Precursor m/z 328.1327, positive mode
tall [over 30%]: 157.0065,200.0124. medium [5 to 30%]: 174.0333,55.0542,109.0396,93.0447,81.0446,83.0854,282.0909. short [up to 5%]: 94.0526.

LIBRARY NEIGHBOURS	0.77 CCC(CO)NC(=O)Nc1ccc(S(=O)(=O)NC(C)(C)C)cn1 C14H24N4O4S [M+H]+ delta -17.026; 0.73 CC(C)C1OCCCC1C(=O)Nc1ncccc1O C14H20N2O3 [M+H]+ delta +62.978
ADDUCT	[M+H]+
FORMULA	C14H21N3O4S
RDBE	6
NAME	ethyl [4-(cyclohexylamino)-3-pyridinyl]sulfonylcarbamate
SMILES	CCOC(=O)NS(=O)(=O)c1cnccc1NC1CCCCC1
INSTRUMENT	Orbitrap ID-X
COLLISION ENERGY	60% (normalized)
